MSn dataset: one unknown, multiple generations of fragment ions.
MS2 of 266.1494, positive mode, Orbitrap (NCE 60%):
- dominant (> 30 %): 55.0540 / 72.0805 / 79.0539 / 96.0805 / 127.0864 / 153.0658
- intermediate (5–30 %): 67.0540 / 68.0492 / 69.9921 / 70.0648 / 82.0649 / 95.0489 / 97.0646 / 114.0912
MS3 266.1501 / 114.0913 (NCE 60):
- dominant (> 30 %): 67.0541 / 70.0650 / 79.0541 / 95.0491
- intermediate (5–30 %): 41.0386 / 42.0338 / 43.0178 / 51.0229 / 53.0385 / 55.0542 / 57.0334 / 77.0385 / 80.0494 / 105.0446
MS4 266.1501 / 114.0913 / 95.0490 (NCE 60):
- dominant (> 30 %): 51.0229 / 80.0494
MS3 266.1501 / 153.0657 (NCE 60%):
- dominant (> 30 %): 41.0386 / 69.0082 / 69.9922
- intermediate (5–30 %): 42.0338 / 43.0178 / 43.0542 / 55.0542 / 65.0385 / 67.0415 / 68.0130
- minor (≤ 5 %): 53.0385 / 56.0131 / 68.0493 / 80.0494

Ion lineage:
C13H20N3O3+, minus C7H8N2O2 gives C6H12NO+, minus H5N gives C6H7O+
C13H20N3O3+, minus C6H11NO gives C7H9N2O2+
Question: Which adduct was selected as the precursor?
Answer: [M+H]+
Question: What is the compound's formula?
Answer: C13H19N3O3
Question: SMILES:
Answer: CC(C)c1cc(NC(=O)NC2CC3CCC2O3)no1
